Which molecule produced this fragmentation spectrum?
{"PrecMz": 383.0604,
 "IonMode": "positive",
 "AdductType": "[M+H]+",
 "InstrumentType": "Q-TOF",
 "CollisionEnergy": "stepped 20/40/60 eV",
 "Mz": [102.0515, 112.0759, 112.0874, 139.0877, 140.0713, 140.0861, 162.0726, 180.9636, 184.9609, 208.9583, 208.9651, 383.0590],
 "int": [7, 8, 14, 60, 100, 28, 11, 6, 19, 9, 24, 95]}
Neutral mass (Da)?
382.0528
What's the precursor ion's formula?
C16H20BrN2O4+
What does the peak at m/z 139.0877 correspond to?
C7H11N2O+
Chemical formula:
C16H19BrN2O4
What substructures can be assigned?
carboxylic acid, amide, lactam, benzene ring, aryl bromide
Suggested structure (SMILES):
C(=O)(NC(CC(=O)O)c1cccc(Br)c1)C1CCN(C)C(=O)C1
Q: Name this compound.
3-(3-bromophenyl)-3-[(1-methyl-2-oxopiperidin-4-yl)formamido]propanoic acid
